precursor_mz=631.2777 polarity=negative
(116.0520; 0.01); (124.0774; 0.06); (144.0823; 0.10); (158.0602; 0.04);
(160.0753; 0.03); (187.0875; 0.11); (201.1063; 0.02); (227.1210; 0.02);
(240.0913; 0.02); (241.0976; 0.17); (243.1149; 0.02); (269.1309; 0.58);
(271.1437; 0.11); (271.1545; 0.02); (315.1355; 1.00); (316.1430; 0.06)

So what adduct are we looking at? [2M-H]-
Formula: C17H20N2O4
Which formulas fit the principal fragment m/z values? 315.1355 C17H19N2O4-, 269.1309 C16H17N2O2-, 241.0976 C14H13N2O2-
Structure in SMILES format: c1cccc2c1c(C(=O)N1CCCC(O)(C(=O)O)C1)cn2CC
Which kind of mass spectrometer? Bruker timsTOF Pro 2
Energy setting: 60 eV
Collision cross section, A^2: 237.8
